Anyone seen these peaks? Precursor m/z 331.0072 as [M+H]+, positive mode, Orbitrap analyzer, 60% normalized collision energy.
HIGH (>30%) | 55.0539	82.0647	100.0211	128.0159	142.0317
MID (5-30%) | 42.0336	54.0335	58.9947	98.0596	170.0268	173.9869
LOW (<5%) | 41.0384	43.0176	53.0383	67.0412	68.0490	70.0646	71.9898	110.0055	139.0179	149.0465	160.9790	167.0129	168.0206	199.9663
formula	C13H12Cl2N2O2S
groups	amide; thioether; benzene ring; aryl chloride
smiles	Cc1nc(SCC(=O)Nc2ccc(Cl)cc2Cl)oc1C
name	N-(2,4-dichlorophenyl)-2-[(4,5-dimethyl-1,3-oxazol-2-yl)sulfanyl]acetamide
